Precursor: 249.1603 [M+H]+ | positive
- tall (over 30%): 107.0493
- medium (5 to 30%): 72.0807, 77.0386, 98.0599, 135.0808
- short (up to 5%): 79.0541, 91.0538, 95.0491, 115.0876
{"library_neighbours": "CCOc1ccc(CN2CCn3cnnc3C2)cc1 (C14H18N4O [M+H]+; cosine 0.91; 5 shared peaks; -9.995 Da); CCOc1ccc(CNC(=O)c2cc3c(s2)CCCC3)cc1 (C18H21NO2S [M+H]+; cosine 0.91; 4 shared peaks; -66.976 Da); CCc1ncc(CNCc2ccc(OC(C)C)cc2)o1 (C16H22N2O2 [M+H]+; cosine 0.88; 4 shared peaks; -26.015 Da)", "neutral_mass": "248.1525", "candidate_formulas": "C14H20N2O2 (+2.2 ppm), C11H21FN2O3 (-2.4 ppm), C12H25O3P (-4.5 ppm); 7 CHNOPSFCl formulas within 10 ppm", "formula": "C14H20N2O2", "diagnostic_ions": "107.0493 = hydroxybenzyl; 77.0386 = phenyl", "smiles": "C1CCN(C(=O)NC(C)Cc2ccc(O)cc2)C1", "instrument": "Bruker timsTOF Pro 2", "collision_energy": "40 eV", "ccs": "155.7"}
